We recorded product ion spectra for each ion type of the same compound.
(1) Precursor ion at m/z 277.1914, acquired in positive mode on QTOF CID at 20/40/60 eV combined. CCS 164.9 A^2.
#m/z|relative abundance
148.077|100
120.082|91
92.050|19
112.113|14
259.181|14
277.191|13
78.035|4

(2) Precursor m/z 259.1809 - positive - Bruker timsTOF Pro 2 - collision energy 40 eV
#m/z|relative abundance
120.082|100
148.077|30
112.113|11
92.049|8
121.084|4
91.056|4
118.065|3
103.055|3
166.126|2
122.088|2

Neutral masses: 276.1841 from 277.1914 as [M+H]+, 276.1842 from 259.1809 as [M+H-H2O]+.
Q: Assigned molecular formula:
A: C16H24N2O2
Q: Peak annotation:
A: from the [M+H]+ precursor, 259.181 C16H23N2O+; 148.077 C9H10NO+; 120.082 C8H10N+; 112.113 C7H14N+; 92.050 C6H6N+
Q: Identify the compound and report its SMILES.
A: CC(C)(O)C1CCCN1C(=O)CCCc1ccccn1
Q: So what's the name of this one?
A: 1-[2-(2-hydroxypropan-2-yl)pyrrolidin-1-yl]-4-(pyridin-2-yl)butan-1-one
